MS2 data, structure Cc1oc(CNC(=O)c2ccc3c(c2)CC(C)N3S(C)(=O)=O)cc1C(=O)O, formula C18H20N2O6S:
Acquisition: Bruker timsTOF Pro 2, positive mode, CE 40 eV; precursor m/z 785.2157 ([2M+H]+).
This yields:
255.0801 = 23.7,
240.0492 = 5.3,
238.0538 = 100.0,
139.0395 = 61.6
CCS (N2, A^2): 262.2
